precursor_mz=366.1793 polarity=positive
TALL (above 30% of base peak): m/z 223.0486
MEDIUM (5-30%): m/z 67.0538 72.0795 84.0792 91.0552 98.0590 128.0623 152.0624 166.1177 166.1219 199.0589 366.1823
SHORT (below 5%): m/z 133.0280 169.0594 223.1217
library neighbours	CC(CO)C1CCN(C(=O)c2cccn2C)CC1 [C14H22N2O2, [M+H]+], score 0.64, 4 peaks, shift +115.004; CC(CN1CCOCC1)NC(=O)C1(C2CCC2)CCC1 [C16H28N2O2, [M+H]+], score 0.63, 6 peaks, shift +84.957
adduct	[M+Na]+
formula	C19H25N3O3
fragments	223.0486 C11H8N2NaO2+, 166.1219 C10H16NO+, 84.0792 C5H10N+, 72.0795 C4H10N+, 67.0538 C5H7+
smiles	CN(CC1CCCCC1O)C(=O)NCc1cc(=O)[nH]c2ccccc12
name	3-[(2-hydroxycyclohexyl)methyl]-3-methyl-1-[(2-oxo-1,2-dihydroquinolin-4-yl)methyl]urea
instrument	Bruker timsTOF Pro 2
collision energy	40 eV
ccs	185.0
